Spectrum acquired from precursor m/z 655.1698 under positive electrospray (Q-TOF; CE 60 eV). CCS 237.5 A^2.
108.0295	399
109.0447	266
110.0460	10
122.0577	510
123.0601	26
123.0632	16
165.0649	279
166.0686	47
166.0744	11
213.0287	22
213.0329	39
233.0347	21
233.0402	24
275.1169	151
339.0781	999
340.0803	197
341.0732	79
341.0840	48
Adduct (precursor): [2M+Na]+. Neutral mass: 316.0893. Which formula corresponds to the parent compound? C13H17FN2O4S. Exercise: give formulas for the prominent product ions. 122.0577 C5H9NNaO+; 109.0447 C7H6F+. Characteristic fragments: 109.0447 = fluorobenzyl. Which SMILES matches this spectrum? COC1CC(C(N)=O)N(S(=O)(=O)Cc2ccc(F)cc2)C1.
